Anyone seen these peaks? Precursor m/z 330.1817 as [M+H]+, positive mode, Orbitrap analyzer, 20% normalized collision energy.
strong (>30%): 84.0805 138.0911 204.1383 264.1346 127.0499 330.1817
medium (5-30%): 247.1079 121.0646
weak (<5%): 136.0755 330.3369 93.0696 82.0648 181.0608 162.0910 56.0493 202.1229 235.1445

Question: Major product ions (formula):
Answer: 204.1383 C13H18NO+, 138.0911 C8H12NO+, 84.0805 C5H10N+
Question: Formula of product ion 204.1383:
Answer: C13H18NO+
Question: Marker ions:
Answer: 84.0805 = tetrahydropyridinium (piperidine type)
Question: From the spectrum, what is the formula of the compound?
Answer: C18H23N3O3
Question: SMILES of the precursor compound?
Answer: COc1cnc(OC2CCN(C(=O)C3CC4C=CC3C4)CC2)nc1
